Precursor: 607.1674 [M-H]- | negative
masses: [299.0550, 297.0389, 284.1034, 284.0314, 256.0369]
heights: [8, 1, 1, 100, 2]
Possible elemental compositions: C24H40Cl2F6O2S2 (-0.7 ppm), C28H32O15 (+0.9 ppm), C32H29N6O3PS (-2.1 ppm), C25H31F2N8O2PS2 (+4.9 ppm); 470 CHNOPSFCl formulas within 5 ppm. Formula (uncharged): C28H32O15. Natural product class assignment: Shikimates and Phenylpropanoids > Flavonoids. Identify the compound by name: diosmin. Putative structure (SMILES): COc1ccc(-c2cc(=O)c3c(O)cc(OC4OC(COC5OC(C)C(O)C(O)C5O)C(O)C(O)C4O)cc3o2)cc1O. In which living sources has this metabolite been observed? Citrus reticulata, Citrus deliciosa and 19 more. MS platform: Orbitrap ID-X. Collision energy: NCE 60.
